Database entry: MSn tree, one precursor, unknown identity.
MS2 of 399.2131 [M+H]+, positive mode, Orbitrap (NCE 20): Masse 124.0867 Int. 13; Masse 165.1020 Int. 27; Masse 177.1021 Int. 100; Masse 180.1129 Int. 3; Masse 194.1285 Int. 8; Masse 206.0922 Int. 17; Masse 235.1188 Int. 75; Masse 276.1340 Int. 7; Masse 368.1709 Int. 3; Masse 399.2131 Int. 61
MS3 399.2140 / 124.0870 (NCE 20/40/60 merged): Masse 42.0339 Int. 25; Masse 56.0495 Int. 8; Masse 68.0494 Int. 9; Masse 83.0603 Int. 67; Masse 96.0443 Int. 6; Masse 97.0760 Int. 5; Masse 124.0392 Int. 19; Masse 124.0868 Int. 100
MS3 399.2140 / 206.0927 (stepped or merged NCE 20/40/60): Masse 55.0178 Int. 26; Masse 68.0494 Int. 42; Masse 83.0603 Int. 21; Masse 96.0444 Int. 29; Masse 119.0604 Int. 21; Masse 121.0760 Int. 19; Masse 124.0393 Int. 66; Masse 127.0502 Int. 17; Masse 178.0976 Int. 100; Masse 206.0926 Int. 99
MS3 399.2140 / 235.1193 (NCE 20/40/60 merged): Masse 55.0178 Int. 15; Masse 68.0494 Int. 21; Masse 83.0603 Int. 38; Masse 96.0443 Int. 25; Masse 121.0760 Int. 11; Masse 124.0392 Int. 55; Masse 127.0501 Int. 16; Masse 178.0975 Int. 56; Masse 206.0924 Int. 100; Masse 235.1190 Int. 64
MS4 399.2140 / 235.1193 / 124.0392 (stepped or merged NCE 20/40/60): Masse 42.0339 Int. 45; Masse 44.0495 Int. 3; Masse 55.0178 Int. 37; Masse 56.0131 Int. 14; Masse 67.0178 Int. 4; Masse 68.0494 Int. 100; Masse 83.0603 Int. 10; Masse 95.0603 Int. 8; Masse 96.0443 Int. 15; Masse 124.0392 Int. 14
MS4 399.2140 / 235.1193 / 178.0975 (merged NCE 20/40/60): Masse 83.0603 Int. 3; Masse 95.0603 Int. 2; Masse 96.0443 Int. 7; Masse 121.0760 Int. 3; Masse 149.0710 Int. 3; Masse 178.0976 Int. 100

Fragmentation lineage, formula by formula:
C20H27N6O3+, minus C14H17N3O3 gives C6H10N3+
C20H27N6O3+, minus C10H15N3O gives C10H12N3O2+
C20H27N6O3+, minus C9H12N2O gives C11H15N4O2+, minus C5H9N3 gives C6H6NO2+
C20H27N6O3+, minus C9H12N2O gives C11H15N4O2+, minus C2H3NO gives C9H12N3O+
{"formula": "C20H26N6O3", "smiles": "c1(C2C(C(=O)NCc3cccnc3N3CCOCC3)CC(=O)N2C)nccn1C"}
